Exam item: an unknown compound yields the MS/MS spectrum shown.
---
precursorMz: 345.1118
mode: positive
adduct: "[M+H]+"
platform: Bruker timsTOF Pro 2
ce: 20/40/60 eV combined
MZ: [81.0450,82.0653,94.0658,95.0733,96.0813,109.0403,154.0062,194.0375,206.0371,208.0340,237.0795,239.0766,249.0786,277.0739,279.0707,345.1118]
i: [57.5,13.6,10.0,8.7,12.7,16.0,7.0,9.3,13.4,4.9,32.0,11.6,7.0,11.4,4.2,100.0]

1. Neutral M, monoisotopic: 344.1040
2. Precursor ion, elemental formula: C17H18ClN4O2+
3. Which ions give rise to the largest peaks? 237.0795 C12H14ClN2O+, 206.0371 C11H9ClNO+, 109.0403 C5H5N2O+, 82.0653 C5H8N+, 81.0450 C4H5N2+
4. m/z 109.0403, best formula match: C5H5N2O+
5. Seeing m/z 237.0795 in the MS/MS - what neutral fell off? C5H4N2O
6. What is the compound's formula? C17H17ClN4O2
7. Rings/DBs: 11
8. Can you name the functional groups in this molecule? amide, benzene ring, piperidine, pyrazole, aryl chloride
9. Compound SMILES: O=C(Cn1cccn1)N1CCC(c2nc3cc(Cl)ccc3o2)CC1
10. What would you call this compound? 1-[4-(5-chloro-1,3-benzoxazol-2-yl)piperidin-1-yl]-2-(1H-pyrazol-1-yl)ethan-1-one
